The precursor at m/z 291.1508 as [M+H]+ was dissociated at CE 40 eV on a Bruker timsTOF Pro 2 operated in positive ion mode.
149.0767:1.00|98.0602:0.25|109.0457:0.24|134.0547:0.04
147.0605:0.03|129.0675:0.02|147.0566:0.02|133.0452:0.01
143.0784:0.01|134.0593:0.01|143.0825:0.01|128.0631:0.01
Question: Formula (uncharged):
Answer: C16H19FN2O2
Question: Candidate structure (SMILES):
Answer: O=C1CCCC(C(=O)NC2CCCc3cc(F)ccc32)N1
